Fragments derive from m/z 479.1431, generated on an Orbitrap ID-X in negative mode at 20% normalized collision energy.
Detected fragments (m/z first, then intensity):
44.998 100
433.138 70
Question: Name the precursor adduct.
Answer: [M+HCOO]-
Question: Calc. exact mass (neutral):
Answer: 434.1446
Question: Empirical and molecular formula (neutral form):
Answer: C20H26N4O3S2
Question: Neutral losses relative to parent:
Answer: CH2O2 (formic acid from the adduct) to 433.138
Question: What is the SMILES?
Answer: O=C(NC1CCN(c2ccccn2)CC1)C1CCCCN1S(=O)(=O)c1cccs1
